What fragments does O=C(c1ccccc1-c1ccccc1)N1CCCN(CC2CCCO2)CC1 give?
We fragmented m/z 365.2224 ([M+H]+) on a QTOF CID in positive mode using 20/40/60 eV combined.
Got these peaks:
(151.055 4); (152.062 27); (153.070 51); (181.066 100); (238.123 10); (365.223 64)
Ion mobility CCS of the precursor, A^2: 186.9
